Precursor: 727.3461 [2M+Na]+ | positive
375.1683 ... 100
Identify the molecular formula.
C21H24N2O3
Instrument:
Bruker timsTOF Pro 2
Collision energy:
20 eV
Collision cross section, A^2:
266.6
